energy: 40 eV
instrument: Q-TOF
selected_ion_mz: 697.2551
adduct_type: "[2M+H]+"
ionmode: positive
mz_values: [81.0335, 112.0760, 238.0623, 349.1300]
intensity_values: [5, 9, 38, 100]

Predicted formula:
C19H16N4O3
SMILES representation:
CN(Cc1ccco1)C(=O)Nc1ccc(Oc2cccc(C#N)c2)nc1
